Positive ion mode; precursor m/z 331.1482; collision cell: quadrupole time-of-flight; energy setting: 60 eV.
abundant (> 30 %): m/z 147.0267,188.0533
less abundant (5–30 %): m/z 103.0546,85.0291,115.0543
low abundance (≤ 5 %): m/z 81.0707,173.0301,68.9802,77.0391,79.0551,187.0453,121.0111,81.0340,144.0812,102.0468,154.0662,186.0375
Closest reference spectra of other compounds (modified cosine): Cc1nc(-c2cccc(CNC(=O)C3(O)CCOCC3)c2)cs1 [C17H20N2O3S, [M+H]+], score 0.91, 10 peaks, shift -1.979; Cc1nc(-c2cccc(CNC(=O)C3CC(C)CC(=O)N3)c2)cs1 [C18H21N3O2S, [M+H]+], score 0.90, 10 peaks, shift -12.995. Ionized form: [M+H]+. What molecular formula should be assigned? C18H22N2O2S. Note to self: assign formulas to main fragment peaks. 188.0533 C11H10NS+; 173.0301 C10H7NS+; 85.0291 C4H5O2+; 81.0707 C6H9+; 68.9802 C3HS+. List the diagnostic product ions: 77.0391 = phenyl. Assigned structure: Cc1nc(-c2cccc(CNC(=O)CCC3CCCO3)c2)cs1.
